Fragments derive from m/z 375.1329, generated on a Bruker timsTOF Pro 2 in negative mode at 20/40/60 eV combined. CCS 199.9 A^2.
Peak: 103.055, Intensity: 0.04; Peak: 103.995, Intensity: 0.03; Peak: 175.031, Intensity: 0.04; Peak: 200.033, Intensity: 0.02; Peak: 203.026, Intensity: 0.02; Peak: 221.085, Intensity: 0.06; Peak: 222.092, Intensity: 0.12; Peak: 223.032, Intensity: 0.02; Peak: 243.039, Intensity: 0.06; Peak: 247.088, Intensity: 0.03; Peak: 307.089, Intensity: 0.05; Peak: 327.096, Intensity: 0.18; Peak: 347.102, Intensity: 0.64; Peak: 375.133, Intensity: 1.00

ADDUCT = [M-H]-
CANDIDATE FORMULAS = C20H19F3N2O2 (+0.8 ppm), C12H26FN2O8P (-2.4 ppm), C19H24ClF3O2 (-4.0 ppm), C20H25ClN2OS (+6.8 ppm); 110 CHNOPSFCl formulas within 10 ppm
FORMULA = C20H19F3N2O2
PRECURSOR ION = C20H18F3N2O2-
SMILES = O=C(NCC(F)(F)F)c1ccc(NC(=O)c2ccc(C3CCC3)cc2)cc1
